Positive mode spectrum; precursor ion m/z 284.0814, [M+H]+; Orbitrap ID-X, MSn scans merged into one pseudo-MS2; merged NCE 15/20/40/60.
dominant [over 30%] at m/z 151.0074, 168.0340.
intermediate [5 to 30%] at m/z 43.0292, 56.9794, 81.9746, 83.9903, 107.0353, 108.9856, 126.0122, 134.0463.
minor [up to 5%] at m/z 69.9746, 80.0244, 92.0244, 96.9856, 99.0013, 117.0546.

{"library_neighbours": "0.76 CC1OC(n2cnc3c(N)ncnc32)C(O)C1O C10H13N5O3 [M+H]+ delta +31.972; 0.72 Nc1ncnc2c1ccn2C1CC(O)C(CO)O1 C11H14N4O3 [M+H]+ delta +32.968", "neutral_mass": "283.0739", "formula": "C10H13N5O3S", "smiles": "OC1CC(n2cnc3c(S)nc(N)nc32)OC1CO"}
